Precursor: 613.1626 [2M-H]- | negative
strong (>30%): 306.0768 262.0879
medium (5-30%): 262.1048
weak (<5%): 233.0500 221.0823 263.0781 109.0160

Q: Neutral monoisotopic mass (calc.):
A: 307.0856
Q: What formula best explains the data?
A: C15H14FNO5
Q: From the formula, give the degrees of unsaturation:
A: 9
Q: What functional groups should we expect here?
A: carboxylic acid, amide, benzene ring, furan, aryl fluoride
Q: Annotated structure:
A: CCOc1ccc(CNC(=O)c2ccc(C(=O)O)o2)cc1F
Q: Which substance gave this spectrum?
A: 5-{[(4-ethoxy-3-fluorophenyl)methyl]carbamoyl}furan-2-carboxylic acid
Q: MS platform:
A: Bruker timsTOF Pro 2
Q: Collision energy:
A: 20 eV
Q: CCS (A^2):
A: 263.8
